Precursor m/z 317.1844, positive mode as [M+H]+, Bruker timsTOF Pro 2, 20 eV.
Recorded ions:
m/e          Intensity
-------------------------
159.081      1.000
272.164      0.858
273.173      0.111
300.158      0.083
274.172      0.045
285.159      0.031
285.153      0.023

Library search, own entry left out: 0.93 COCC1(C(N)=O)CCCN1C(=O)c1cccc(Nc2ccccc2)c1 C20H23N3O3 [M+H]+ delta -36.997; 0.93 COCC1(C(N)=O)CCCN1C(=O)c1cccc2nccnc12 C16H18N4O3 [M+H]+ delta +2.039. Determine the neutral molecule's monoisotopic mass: 316.1787. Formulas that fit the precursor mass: C18H24N2O3 (-5.0 ppm), C11H24N8OS (-7.1 ppm), C16H29ClN2S (+9.9 ppm); 24 CHNOPSFCl formulas within 10 ppm. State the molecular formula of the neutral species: C18H24N2O3. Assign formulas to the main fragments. 273.173 C17H23NO2+; 272.164 C17H22NO2+; 159.081 C11H11O+. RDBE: 8. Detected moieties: amide; methoxy; benzene ring; pyrrolidine. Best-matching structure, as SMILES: COCC1(C(N)=O)CCCN1C(=O)c1ccc2c(c1)CCCC2.
